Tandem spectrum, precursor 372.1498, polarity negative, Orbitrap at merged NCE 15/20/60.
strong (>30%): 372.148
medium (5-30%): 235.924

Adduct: [M+Cl]-
Formula: C17H24FN3O3
